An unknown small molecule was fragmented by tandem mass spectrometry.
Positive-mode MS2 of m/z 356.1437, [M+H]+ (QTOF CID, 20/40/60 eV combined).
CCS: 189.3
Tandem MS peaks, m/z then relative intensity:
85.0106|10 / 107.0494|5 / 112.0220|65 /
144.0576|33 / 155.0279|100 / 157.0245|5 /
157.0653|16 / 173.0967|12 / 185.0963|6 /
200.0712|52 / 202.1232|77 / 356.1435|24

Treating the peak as [M+H]+ leaves a neutral of 356.1437 - 1.0073 = 355.1364 Da.
Elemental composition C19H21N3O2S (+2.7 ppm, RDBE 11), picked from 72 formulas within 10 ppm.
So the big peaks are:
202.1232 C13H16NO+, loss of C6H6N2OS
200.0712 C12H10NO2+, loss of C7H12N2S
185.0963 C13H13O+, loss of C6H9N3OS
173.0967 C12H13O+, loss of C7H9N3OS
157.0653 C11H9O+, loss of C8H13N3OS
155.0279 C6H7N2OS+, loss of C13H15NO
144.0576 C5H10N3S+, loss of C14H12O2
112.0220 C5H6NS+, loss of C14H16N2O2
107.0494 C7H7O+, loss of C12H15N3OS
Candidate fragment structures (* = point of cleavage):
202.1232 *N1CCC2(C=Cc3ccccc3O2)CC1
185.0963 *CCC1(CC*)C=Cc2ccccc2O1
155.0279 *C(=O)NCCc1cscn1
112.0220 *CCc1cscn1
The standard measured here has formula C19H21N3O2S and structure O=C(NCCc1cscn1)N1CCC2(C=Cc3ccccc3O2)CC1.
